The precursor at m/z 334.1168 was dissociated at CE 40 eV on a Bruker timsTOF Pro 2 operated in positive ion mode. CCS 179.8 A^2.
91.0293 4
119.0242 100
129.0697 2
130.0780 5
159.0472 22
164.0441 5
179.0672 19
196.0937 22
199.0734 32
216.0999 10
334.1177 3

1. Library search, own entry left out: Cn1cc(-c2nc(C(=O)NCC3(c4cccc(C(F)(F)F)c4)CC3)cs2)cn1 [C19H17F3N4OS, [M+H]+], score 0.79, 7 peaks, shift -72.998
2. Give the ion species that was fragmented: [M+H]+
3. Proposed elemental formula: C17H14F3N3O
4. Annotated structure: N#Cc1cc(C(=O)N2CCC(c3cccc(C(F)(F)F)c3)C2)c[nH]1
